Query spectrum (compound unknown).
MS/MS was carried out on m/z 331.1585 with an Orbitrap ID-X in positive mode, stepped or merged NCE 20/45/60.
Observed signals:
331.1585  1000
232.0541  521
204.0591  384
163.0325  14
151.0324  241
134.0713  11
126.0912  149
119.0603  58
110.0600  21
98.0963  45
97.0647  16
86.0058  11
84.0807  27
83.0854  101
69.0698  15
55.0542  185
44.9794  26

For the [M+H]+ case the neutral comes to 331.1585 - 1.0073 = 330.1512 Da.
5 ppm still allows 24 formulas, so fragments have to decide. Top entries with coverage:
C17H22N4OS -0.6 ppm, 100%
C11H21F3N4O4 -0.8 ppm, 80%
C13H25ClF2N2O3 -2.9 ppm, 62%
C10H19FN10S +4.0 ppm, 61%
No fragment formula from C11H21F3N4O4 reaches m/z 151.0324, yet C17H22N4OS explains it as C7H7N2S+.
Of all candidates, C17H22N4OS explains the product ions best (-0.6 ppm, RDBE 9).
Explaining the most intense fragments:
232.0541 C11H10N3OS+, loss of C6H13N
204.0591 C10H10N3S+, loss of C7H13NO
151.0324 C7H7N2S+, loss of C10H16N2O
126.0912 C7H12NO+, loss of C10H11N3S
98.0963 C6H12N+, loss of C11H11N3OS
83.0854 C6H11+, loss of C11H12N4OS
55.0542 C4H7+, loss of C13H16N4OS
Here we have 4-METHYL-N-[4-METHYL-5-(4-METHYLPIPERIDINE-1-CARBONYL)-1,3-THIAZOL-2-YL]PYRIDIN-2-AMINE, C17H22N4OS, whose SMILES is c1(Nc2nc(C)c(C(=O)N3CCC(C)CC3)s2)cc(C)ccn1.
